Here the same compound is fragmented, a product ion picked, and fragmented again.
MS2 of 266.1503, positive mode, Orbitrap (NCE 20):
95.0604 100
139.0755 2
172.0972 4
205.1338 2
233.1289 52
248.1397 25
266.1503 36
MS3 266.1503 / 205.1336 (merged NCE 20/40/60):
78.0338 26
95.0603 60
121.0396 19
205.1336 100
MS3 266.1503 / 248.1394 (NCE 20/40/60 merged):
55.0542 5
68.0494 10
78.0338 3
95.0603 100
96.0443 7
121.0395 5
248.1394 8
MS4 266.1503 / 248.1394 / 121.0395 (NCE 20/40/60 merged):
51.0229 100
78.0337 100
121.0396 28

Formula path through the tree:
C13H20N3O3+, minus CH3NO2 gives C12H17N2O+
C13H20N3O3+, minus H2O gives C13H18N3O2+, minus C7H13NO gives C6H5N2O+
- So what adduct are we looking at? [M+H]+
- Predicted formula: C13H19N3O3
- Suggested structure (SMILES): O=C(CCCCCCC(=O)Nc1cccnc1)NO
- Any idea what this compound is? pyroxamide
